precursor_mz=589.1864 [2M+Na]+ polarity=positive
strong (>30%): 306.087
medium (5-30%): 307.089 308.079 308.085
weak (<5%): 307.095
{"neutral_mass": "283.0975", "formula": "C14H18ClNO3", "fragments": "306.087 C14H18ClNNaO3+", "instrument": "Bruker timsTOF Pro 2", "collision_energy": "20 eV", "ccs": "230.2"}
